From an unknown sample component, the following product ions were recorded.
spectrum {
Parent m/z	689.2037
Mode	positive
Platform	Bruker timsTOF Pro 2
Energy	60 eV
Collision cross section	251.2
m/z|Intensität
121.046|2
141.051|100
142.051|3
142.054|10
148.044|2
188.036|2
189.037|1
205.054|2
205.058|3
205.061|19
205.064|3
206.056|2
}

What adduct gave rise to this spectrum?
[2M+H]+
Mass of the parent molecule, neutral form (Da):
344.0972
Molecular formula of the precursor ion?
C36H29F4N4O6+
Identify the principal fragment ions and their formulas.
205.061 C10H9N2O3+; 141.051 C8H7F2+
What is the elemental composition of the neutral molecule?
C18H14F2N2O3
Contained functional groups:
amide, imide, benzene ring, aryl fluoride
Annotated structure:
CC(NC(=O)c1ccc2c(c1)C(=O)N(C)C2=O)c1ccc(F)cc1F
Compound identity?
N-[1-(2,4-difluorophenyl)ethyl]-2-methyl-1,3-dioxo-2,3-dihydro-1H-isoindole-5-carboxamide
